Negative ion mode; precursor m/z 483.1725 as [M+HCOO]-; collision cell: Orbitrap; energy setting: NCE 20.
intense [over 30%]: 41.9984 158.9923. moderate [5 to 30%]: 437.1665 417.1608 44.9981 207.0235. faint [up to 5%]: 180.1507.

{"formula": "C20H27FN4O4S", "diagnostic_ions": "41.9984 = cyanate", "rdbe": "9", "name": "3-[2-(4-FLUOROBENZENESULFONYL)ETHYL]-N-[3-(3-METHYLPIPERIDIN-1-YL)PROPYL]-1,2,4-OXADIAZOLE-5-CARBOXAMIDE", "smiles": "CC1CCCN(CCCNC(=O)c2nc(CCS(=O)(=O)c3ccc(F)cc3)no2)C1"}
